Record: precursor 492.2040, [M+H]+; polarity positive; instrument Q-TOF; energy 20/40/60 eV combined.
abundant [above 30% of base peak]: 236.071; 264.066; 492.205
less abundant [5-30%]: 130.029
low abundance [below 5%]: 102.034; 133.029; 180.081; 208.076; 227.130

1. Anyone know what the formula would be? C29H25N5O3
2. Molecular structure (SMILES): O=C(c1cccc(CN2C(=O)c3ccccc3C2=O)c1)N1CCC(c2nc(-c3ccccc3)n[nH]2)CC1
